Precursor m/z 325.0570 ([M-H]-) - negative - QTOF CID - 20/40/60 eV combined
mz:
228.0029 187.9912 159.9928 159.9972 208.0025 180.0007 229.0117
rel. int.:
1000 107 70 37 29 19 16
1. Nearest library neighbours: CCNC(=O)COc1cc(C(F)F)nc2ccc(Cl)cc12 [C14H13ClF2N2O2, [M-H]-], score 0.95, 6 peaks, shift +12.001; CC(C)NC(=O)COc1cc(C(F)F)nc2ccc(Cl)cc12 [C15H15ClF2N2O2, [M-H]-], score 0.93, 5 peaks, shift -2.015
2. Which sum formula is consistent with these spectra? C15H13ClF2N2O2
3. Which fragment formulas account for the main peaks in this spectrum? 228.0029 C10H5ClF2NO-; 187.9912 C10H3ClNO-
4. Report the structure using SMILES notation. Clc1ccc2nc(C(F)F)cc(OCC(=O)NC3CC3)c2c1
